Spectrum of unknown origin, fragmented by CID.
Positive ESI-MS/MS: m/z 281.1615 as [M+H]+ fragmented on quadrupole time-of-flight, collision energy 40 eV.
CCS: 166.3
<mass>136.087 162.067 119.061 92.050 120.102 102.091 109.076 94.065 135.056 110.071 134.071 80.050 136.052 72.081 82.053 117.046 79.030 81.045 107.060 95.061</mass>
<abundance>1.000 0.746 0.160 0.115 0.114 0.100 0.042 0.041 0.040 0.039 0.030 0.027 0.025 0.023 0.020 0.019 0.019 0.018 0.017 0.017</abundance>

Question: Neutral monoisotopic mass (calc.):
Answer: 280.1535
Question: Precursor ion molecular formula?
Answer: C13H21N4O3+
Question: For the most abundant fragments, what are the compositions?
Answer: 162.067 C8H8N3O+; 136.087 C7H10N3+; 119.061 C7H7N2+
Question: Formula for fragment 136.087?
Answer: C7H10N3+
Question: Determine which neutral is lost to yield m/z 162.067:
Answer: C5H13NO2
Question: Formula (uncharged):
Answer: C13H20N4O3
Question: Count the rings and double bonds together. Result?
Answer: 6
Question: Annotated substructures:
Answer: alcohol, urea
Question: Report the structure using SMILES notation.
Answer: CC(CO)(CO)CNC(=O)Nc1ccc(C2CC2)nn1
Question: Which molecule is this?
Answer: 1-(6-cyclopropylpyridazin-3-yl)-3-[3-hydroxy-2-(hydroxymethyl)-2-methylpropyl]urea
